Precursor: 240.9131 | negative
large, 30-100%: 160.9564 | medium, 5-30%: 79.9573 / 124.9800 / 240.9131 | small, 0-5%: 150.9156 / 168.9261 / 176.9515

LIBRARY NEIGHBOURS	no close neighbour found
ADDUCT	[M-H]-
FORMULA	C6H4Cl2O4S
FRAGMENTS	160.9564 C6H3Cl2O-; 124.9800 C6H2ClO-; 79.9573 O3S-
DIAGNOSTIC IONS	79.9573 = SO3 radical anion
CLASS	Benzene and substituted derivatives / Benzenesulfonic acids and derivatives
SMILES	O=S(=O)(O)c1cc(Cl)cc(Cl)c1O
INSTRUMENT	Orbitrap ID-X
COLLISION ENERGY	NCE 45%
